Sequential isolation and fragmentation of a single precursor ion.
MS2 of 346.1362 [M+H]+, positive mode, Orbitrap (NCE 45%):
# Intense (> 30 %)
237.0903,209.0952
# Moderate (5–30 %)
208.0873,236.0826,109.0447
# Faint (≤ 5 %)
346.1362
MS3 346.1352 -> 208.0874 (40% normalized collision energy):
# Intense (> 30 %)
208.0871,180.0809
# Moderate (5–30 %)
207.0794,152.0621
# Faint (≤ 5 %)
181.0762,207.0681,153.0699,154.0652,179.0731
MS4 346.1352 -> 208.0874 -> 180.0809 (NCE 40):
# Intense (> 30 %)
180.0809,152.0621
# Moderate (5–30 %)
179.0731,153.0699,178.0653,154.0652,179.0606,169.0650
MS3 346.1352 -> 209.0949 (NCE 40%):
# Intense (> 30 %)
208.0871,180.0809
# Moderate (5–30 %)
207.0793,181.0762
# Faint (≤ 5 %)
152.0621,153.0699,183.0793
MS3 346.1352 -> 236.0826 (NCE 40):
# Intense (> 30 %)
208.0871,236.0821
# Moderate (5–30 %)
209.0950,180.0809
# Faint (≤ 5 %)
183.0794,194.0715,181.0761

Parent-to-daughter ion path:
C21H17FN3O+ -(C8H7FO)-> C13H10N3+ -(N2)-> C13H10N+
C21H17FN3O+ -(C8H6FO)-> C13H11N3+
C21H17FN3O+ -(C7H7F)-> C14H10N3O+
Formula: C21H16FN3O
Smiles: Fc1ccc(COc2cccc(-c3[nH]ncc3-c3ccncc3)c2)cc1
Name: LolCDE-IN-1
